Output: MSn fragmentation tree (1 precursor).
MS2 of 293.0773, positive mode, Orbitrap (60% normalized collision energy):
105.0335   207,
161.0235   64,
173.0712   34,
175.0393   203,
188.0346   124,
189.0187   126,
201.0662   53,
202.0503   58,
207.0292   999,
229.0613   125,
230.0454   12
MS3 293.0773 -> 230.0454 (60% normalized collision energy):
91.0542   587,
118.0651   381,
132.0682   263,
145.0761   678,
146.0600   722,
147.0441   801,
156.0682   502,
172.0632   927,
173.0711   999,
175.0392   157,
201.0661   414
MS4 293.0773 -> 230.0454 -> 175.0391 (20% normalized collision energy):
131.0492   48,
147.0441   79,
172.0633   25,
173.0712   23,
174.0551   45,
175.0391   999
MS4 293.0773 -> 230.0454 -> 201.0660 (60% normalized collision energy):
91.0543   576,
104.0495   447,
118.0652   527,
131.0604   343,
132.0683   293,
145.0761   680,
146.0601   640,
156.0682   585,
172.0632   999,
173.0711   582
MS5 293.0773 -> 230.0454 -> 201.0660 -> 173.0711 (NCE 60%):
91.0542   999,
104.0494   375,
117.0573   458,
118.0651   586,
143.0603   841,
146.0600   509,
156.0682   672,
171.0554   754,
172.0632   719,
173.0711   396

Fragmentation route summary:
C13H13N2O6+ -(CH5NO2)-> C12H8NO4+ -(C2HNO)-> C10H7O3+
Question: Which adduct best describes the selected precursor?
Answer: [M+H]+
Question: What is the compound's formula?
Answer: C13H12N2O6
Question: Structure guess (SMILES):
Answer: NC(CNC(=O)c1cc2ccc(O)cc2oc1=O)C(=O)O
Question: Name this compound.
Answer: HADA
